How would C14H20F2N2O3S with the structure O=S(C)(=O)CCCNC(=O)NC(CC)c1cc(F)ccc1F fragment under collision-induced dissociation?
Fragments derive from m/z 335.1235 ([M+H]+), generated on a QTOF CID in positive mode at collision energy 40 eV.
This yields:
{"moz": [65.006, 78.985, 121.032, 123.028, 127.036, 138.059],
 "intensity": [22, 24, 1000, 56, 404, 164],
 "annotation": ["CH5OS+", "CH3O2S+", "C4H9O2S+", "", "C7H5F2+", "C4H12NO2S+"]}
CCS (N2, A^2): 172.6
